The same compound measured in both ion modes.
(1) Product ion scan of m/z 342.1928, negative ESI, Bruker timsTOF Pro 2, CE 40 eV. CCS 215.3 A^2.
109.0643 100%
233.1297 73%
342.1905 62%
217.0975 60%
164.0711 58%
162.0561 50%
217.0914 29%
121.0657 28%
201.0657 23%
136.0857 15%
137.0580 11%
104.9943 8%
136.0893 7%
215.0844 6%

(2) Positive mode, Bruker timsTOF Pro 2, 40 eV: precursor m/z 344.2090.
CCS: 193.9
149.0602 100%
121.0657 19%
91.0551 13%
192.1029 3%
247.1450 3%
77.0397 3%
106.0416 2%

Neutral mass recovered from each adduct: 343.2001 from 342.1928 as [M-H]-, 343.2017 from 344.2090 as [M+H]+.
- Top-ranked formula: C18H25N5O2
- Fragmentation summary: from the [M+H]+ precursor, 192.1029 C11H14NO2+; 149.0602 C9H9O2+; 121.0657 C8H9O+; 91.0551 C7H7+
- SMILES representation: CCc1nc(CN2CCN(C(=O)c3ccc(C)c(OC)c3)CC2)n[nH]1
- Exam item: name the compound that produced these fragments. 1-[(5-ethyl-1H-1,2,4-triazol-3-yl)methyl]-4-(3-methoxy-4-methylbenzoyl)piperazine
